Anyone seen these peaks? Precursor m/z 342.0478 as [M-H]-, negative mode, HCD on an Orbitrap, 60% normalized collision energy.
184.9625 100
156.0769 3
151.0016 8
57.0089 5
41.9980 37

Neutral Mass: 343.0558
Formula: C14H15ClFN3O2S
Groups: amide, urea, benzene ring, thiophene, aryl fluoride, aryl chloride
Smiles: CCCCNC(=O)NNC(=O)c1sc2cc(F)ccc2c1Cl
